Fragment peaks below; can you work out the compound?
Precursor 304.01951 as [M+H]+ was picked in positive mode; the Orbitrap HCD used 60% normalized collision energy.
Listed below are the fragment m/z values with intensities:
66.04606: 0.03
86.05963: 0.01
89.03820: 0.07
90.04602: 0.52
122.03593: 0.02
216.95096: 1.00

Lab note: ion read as [M+H]+, so M = 304.01951 - 1.0073 = 303.0122 Da.
Allowing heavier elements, C11H14INO fits at +0.7 ppm (RDBE 5).
Explaining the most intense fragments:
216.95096 C7H6I+, loss of morpholine (C4H9NO)
90.04602 C7H6+, loss of C4H9INO
89.03820 C7H5+, loss of C4H10INO
Proposed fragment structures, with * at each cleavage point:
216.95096 *Cc1ccc(I)cc1
90.04602 *Cc1ccc(*)cc1
89.03820 *Cc1ccc(*)cc1
Our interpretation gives 4-(4-Iodobenzyl)morpholine (C11H14INO): Ic1ccc(CN2CCOCC2)cc1
